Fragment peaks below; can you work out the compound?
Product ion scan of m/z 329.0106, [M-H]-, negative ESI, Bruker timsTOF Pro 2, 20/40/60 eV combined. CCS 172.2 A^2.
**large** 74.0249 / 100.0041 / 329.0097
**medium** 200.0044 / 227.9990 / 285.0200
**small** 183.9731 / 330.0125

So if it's [M-H]-, the molecule itself is 329.0106 + 1.0073 = 330.0179 Da.
Entry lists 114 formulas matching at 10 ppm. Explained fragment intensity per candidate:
C8H9ClF2N4O6 0.0 ppm, 98%
C11H4FN8O2P 0.0 ppm, 98%
C13H12Cl2N2O4 +1.4 ppm, 98%
C12H6N6O4S +2.3 ppm, 98%
C9H4F6N4O3 -2.7 ppm, 98%
On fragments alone C13H12Cl2N2O4 and C12H6N6O4S are a draw. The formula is C13H12Cl2N2O4 (+1.4 ppm, RDBE 8).
My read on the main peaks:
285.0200 C12H11Cl2N2O2-, loss of carbon dioxide (CO2)
227.9990 C10H8Cl2NO-, loss of C3H3NO3
200.0044 C9H8Cl2N-, loss of C4H3NO4
100.0041 C3H2NO3-, loss of C10H9Cl2NO
74.0249 C2H4NO2-, loss of C11H7Cl2NO2; glycinate
Proposed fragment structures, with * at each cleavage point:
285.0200 *CNC(=O)C1CCN(c2ccc(Cl)c(Cl)c2)C1=O
227.9990 *C1CCN(c2ccc(Cl)c(Cl)c2)C1=O
100.0041 *C(=O)NCC(=O)O
74.0249 *NCC(=O)O
Verdict: C1(=O)C(C(=O)NCC(=O)O)CCN1c1ccc(Cl)c(Cl)c1 (formula C13H12Cl2N2O4).
